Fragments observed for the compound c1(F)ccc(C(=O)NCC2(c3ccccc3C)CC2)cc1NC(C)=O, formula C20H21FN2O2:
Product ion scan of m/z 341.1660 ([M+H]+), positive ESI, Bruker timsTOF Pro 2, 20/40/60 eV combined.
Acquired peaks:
strong (>30%): 180.046
medium (5-30%): 110.041 115.054 117.070 138.035 145.102 152.051 197.073 341.166
weak (<5%): 90.034 91.054 105.070
